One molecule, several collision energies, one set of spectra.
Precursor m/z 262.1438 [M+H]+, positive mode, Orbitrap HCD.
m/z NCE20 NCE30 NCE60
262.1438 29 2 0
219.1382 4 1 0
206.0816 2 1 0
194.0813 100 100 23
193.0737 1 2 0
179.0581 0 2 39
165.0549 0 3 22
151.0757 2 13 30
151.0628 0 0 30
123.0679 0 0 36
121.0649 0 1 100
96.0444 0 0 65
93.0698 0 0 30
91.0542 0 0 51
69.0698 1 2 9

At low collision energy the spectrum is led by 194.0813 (C10H12NO3+); at high energy, 121.0649 (C8H9O+) takes over.
1. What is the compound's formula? C15H19NO3
2. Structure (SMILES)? COc1c(C)c(OCC=C(C)C)cc2c1CNC2=O
3. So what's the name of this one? Zinnimidine
